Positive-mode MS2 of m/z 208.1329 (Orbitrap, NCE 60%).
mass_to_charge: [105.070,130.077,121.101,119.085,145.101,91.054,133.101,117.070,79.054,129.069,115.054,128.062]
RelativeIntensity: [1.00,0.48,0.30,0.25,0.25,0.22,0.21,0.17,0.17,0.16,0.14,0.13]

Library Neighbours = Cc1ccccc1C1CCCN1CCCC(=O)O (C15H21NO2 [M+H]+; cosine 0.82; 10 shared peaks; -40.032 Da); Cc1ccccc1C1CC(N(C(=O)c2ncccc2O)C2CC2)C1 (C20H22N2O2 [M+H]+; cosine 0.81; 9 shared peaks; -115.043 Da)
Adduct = [M+H]+
Candidate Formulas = C12H17NO2 (-1.5 ppm), C7H18ClN5 (+2.7 ppm), C5H17N7S (-4.8 ppm)
Formula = C12H17NO2
Precursor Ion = C12H18NO2+
Class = Carboxylic acids and derivatives
Np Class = Amino acids and Peptides / Small peptides / Aminoacids
Name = 2-Amino-3-(2,4,6-trimethylphenyl)propanoic acid
Smiles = Cc1cc(C)c(CC(N)C(=O)O)c(C)c1
Reported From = Mus musculus
